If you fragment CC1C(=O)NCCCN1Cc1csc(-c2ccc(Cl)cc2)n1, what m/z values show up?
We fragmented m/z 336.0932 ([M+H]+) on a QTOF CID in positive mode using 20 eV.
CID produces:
msms = [(84.0818,88,"C5H10N+"),(207.9989,410,"C10H7ClNS+"),(225.0256,72,"C10H10ClN2S+"),(237.0254,326,"C11H10ClN2S+"),(251.0412,707,"C12H12ClN2S+"),(265.0567,302,"C13H14ClN2S+"),(308.0991,1000,"C15H19ClN3S+"),(336.0944,309,"C16H19ClN3OS+")]
CCS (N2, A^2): 175.6
